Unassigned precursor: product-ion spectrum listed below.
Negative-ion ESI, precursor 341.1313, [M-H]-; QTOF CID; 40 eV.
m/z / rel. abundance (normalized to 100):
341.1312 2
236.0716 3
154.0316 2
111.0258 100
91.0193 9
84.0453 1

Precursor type [M-H]-; M(neutral) = 341.1313 + 1.0073 = 342.1386 Da.
Even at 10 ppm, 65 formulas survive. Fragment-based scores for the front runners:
C19H19FN2O3 +1.8 ppm, 100%
C14H23ClN6S -2.2 ppm, 100%
C9H17F3N8O3 +2.9 ppm, 100%
C15H18N8S +3.1 ppm, 100%
C22H18N2O2 +5.1 ppm, 100%
Explained-intensity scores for C19H19FN2O3 and C15H18N8S are indistinguishable; the molecular formula is C19H19FN2O3 (+1.8 ppm, RDBE 11).
Interpretation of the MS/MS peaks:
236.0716 C15H10NO2-, loss of C4H8FNO
111.0258 C6H4FO-, loss of C13H14N2O2
91.0193 C6H3O-, loss of C13H15FN2O2
Cleaved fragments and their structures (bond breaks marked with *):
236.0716 *Cc1ccccc1CNC(=O)c1c(*)cccc1O
111.0258 *c1c(O)cccc1F
91.0193 *c1cccc(O)c1*
Thus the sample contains 2-fluoro-6-hydroxy-N-({2-[(2-oxopyrrolidin-1-yl)methyl]phenyl}methyl)benzamide (C19H19FN2O3), drawn as O=C(NCc1ccccc1CN1CCCC1=O)c1c(O)cccc1F.
